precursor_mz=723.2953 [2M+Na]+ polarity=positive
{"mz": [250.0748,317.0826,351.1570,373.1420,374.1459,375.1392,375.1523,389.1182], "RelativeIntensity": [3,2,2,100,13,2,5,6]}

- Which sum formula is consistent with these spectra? C15H22N6O2S
- Main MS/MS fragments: 373.1420 C15H22N6NaO2S+
- Instrument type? Bruker timsTOF Pro 2
- CE: stepped 20/40/60 eV
- CCS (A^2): 251.9
